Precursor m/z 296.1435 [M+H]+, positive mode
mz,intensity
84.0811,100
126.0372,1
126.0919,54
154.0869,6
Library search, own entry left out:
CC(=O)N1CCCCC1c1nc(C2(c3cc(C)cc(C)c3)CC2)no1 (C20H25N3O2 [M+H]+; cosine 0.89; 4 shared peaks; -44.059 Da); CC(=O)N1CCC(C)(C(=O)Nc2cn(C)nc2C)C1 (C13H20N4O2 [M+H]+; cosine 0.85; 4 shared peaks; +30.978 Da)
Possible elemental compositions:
C12H15F2N7 (+1.8 ppm), C9H16F3N7O (-2.1 ppm), C14H21N3O2S (+2.6 ppm), C16H19F2NO2 (-7.3 ppm); 22 CHNOPSFCl formulas within 10 ppm
Q: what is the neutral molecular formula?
C14H21N3O2S
Structure, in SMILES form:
CCc1cnc(CNC(=O)C2CCCCN2C(C)=O)s1
Instrument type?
Bruker timsTOF Pro 2
Which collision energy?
40 eV
Collision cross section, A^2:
165.3
